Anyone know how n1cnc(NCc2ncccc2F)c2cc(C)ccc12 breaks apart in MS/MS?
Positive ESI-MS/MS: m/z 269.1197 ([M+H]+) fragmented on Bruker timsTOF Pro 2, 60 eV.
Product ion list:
```
83.029: 100
90.034: 23 = C6H4N+
91.054: 10
98.040: 14 = C5H5FN+
110.040: 87 = C6H5FN+
118.066: 10
145.076: 19 = C9H9N2+
157.064: 17 = C9H7N3+
```
